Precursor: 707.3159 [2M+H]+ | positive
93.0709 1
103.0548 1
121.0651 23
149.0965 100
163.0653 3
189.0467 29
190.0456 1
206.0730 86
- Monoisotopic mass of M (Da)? 353.1540
- Best-fit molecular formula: C20H20FN3O2
- Elemental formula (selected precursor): C40H41F2N6O4+
- Which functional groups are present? amide; benzene ring; pyrazole; aryl fluoride
- Proposed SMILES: CCOc1cccc(C(C)NC(=O)c2c[nH]nc2-c2ccccc2F)c1
- Putative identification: N-[1-(3-ethoxyphenyl)ethyl]-3-(2-fluorophenyl)-1H-pyrazole-4-carboxamide
- MS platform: Bruker timsTOF Pro 2
- Which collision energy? 60 eV
- CCS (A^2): 253.9
